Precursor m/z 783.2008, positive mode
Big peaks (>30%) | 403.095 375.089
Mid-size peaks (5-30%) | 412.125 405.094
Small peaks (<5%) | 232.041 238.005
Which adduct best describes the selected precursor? [2M+Na]+. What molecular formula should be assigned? C18H16N6O2S. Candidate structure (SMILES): COc1ccccc1CNC(=O)CSc1nc2ccccc2c2nnnn12. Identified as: N-[(2-methoxyphenyl)methyl]-2-{[1,2,3,4]tetrazolo[1,5-c]quinazolin-5-ylsulfanyl}acetamide. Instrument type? Bruker timsTOF Pro 2. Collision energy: stepped 20/40/60 eV. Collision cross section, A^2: 261.5.
